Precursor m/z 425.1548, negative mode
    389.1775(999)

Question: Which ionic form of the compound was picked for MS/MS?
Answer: [M+Cl]-
Question: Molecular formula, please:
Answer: C23H23FN4O
Question: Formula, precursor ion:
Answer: C23H23ClFN4O-
Question: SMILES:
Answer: C(Cc1c(-c2ccccc2)[nH]c2ccc(F)cc12)C(=O)NCCc1cnn(C)c1
Question: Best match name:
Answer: 3-(5-fluoro-2-phenyl-1H-indol-3-yl)-N-[2-(1-methyl-1H-pyrazol-4-yl)ethyl]propanamide
Question: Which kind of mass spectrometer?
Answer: Orbitrap ID-X
Question: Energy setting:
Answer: NCE 15%
